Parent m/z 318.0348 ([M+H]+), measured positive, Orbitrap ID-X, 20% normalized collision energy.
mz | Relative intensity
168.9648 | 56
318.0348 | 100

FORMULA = C13H12BrN5
FRAGMENTS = 168.9648 C7H6Br+
GROUPS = benzene ring, aryl bromide
SMILES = c1ccc(CNc2nccn3c(C)nnc23)cc1Br
